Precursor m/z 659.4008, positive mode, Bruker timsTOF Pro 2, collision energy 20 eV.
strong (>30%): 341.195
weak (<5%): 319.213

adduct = [2M+Na]+
neutral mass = 318.2056
formula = C17H26N4O2
precursor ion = C34H52N8NaO4+
